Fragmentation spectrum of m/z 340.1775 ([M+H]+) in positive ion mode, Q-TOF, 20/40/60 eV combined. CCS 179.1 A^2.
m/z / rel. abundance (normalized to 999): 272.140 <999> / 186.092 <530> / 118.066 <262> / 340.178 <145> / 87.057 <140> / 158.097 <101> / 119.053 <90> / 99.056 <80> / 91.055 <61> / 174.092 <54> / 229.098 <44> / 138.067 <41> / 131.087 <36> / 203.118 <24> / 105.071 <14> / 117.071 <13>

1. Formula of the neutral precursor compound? C18H21N5O2
2. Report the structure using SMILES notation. Cc1ccc(-c2nc(CCNC(=O)NCCn3ccnc3)co2)cc1
3. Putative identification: 1-[2-(1H-imidazol-1-yl)ethyl]-3-{2-[2-(4-methylphenyl)-1,3-oxazol-4-yl]ethyl}urea
